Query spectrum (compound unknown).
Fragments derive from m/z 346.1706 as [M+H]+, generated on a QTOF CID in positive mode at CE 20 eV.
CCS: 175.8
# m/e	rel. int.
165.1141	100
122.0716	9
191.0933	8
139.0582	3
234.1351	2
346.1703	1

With [M+H]+ as the ion type, we get M = 346.1706 - 1.0073 = 345.1633.
Of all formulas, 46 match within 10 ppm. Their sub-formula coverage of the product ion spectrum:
C12H18F3N9 -1.2 ppm, 100%
C17H23N5OS +2.9 ppm, 100%
C14H21F2N5O3 +6.0 ppm, 100%
C14H19N9O2 -8.2 ppm, 100%
NOTE: C17H23N5OS and C12H18F3N9 tie on coverage -> reporting C17H23N5OS (+2.9 ppm, RDBE 9)
Annotated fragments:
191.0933 C9H11N4O+, loss of C8H13NS
165.1141 C8H13N4+, loss of C9H11NOS
139.0582 C8H11S+, loss of C9H13N5O
122.0716 C6H8N3+, loss of C11H16N2OS
Output: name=N-[1-(5-methylthiophen-2-yl)propan-2-yl]-4-(pyrimidin-2-yl)piperazine-1-carboxamide; formula=C17H23N5OS; smiles=Cc1ccc(CC(C)NC(=O)N2CCN(c3ncccn3)CC2)s1
